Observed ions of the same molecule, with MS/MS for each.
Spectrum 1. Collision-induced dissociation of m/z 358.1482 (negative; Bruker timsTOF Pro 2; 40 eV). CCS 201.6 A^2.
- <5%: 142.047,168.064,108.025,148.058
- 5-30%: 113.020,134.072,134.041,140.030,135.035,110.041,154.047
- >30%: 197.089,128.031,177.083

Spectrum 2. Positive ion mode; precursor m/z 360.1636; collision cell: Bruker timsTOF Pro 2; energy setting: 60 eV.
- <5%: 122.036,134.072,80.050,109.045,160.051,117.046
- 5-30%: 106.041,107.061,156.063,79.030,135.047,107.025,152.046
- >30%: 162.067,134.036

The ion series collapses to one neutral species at 359.1555 from 358.1482 as [M-H]-, 359.1563 from 360.1636 as [M+H]+.
Q: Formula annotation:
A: C18H19F2N5O
Q: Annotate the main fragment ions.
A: from the [M+H]+ precursor, 162.067 C8H8N3O+, 156.063 C8H8F2N+, 134.036 C6H4N3O+, 107.025 C5H3N2O+, 79.030 C4H3N2+
Q: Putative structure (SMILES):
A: O=C(Nc1cnc(C2CC2)nc1)N1CCN(c2cc(F)ccc2F)CC1
